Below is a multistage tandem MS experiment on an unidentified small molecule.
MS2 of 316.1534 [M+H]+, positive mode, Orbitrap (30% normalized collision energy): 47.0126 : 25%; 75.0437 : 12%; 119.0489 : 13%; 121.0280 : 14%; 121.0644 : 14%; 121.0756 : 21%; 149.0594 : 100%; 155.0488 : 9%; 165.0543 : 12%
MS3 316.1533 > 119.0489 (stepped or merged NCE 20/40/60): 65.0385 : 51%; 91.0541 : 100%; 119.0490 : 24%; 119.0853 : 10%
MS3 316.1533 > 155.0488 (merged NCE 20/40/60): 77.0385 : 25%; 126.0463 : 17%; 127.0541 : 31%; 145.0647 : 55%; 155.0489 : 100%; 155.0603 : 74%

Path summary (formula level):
C18H22NO4+ -(C10H15NO3)-> C8H7O+
C18H22NO4+ -(C7H15NO3)-> C11H7O+
1. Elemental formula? C18H21NO4
2. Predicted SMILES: COc1ccc(C2(CNC(=O)c3ccco3)CCOCC2)cc1
